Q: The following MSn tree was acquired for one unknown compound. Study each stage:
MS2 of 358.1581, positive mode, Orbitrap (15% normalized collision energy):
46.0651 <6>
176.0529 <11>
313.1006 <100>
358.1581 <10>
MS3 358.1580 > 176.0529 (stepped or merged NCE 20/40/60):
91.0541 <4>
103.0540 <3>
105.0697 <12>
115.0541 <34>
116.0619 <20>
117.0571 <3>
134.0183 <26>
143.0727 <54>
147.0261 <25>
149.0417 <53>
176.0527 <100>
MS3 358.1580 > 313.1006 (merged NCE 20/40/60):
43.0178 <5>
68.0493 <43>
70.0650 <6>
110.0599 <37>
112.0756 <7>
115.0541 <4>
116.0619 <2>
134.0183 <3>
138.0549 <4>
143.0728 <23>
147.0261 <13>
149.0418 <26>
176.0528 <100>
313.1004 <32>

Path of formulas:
C19H24N3O2S+ -(C9H14N2O2)-> C10H10NS+
C19H24N3O2S+ -(C2H7N)-> C17H17N2O2S+
{"adduct": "[M+H]+", "formula": "C19H23N3O2S", "smiles": "Cc1noc(C)c1CC(=O)NCC(c1csc2ccccc12)N(C)C"}
